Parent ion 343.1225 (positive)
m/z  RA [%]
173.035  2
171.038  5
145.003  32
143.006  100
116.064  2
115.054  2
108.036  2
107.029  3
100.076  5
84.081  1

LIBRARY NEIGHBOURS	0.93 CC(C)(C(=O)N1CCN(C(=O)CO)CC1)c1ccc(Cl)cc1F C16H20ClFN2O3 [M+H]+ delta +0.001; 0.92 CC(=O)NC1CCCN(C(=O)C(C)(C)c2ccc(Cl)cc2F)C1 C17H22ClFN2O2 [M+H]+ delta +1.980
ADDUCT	[M+H]+
CANDIDATE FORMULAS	C13H23FO7S (+1.1 ppm), C16H20ClFN2O3 (+1.7 ppm), C15H25Cl2FO3 (-3.7 ppm), C14H22N4O2S2 (-9.3 ppm); 74 CHNOPSFCl formulas within 10 ppm
FORMULA	C16H20ClFN2O3
SMILES	CC(C)(C(=O)N1CCCC(O)(C(N)=O)C1)c1ccc(Cl)cc1F
NAME	1-[2-(4-chloro-2-fluorophenyl)-2-methylpropanoyl]-3-hydroxypiperidine-3-carboxamide
INSTRUMENT	Bruker timsTOF Pro 2
COLLISION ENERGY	60 eV
CCS	173.9
